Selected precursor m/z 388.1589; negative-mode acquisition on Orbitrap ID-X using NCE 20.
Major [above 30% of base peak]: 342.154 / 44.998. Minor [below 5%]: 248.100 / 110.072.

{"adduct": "[M+HCOO]-", "formula": "C18H19F2N5", "fragments": "342.154 C18H18F2N5-", "groups": "secondary amine; benzene ring; imidazole; pyrazole; aryl fluoride", "smiles": "Cc1cn[nH]c1CNC1CCc2nc(-c3ccc(F)cc3F)cn2C1"}
